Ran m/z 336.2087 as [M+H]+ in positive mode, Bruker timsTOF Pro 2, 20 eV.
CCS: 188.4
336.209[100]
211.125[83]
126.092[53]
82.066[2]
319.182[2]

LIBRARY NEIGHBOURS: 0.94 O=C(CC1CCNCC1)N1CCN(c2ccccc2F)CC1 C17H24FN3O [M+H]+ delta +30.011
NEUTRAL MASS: 335.2009
FORMULA: C18H26FN3O2
FRAGMENTS: 211.125 C11H16FN2O+; 126.092 C7H12NO+
RDBE: 7
SMILES: COc1cc(F)ccc1N1CCN(C(=O)CC2CCNCC2)CC1
